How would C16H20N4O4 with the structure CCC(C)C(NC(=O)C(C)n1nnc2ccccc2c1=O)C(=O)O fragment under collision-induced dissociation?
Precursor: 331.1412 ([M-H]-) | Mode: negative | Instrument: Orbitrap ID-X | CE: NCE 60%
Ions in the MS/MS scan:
STRONG (above 30% of base peak): 41.9980 [CNO-], 131.0366 | MEDIUM (5-30%): 90.0341, 118.0289, 119.0493, 120.0446 [C7H6NO-], 130.0652, 130.0863 [C6H12NO2-], 144.0444, 146.0348 [C7H4N3O-], 146.0600, 174.0548 | WEAK (below 5%): 40.0187 [C2H2N-], 66.0342 [C4H4N-], 80.0497, 82.0654 [C5H8N-], 92.0498 [C6H6N-], 115.0418, 132.0319, 133.0396
